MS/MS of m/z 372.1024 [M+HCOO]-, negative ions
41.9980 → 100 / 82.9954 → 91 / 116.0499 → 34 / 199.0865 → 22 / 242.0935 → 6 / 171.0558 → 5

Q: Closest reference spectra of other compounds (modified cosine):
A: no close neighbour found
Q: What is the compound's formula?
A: C17H17N3O2S
Q: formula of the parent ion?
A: C18H18N3O4S-
Q: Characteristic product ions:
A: 41.9980 = cyanate
Q: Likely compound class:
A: Organoheterocyclic compounds > Indoles and derivatives > Indolecarboxylic acids and derivatives
Q: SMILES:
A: O=C(NCCCNC(=O)c1cccs1)c1cc2ccccc2[nH]1
Q: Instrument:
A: Orbitrap ID-X
Q: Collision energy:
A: 60% (normalized)
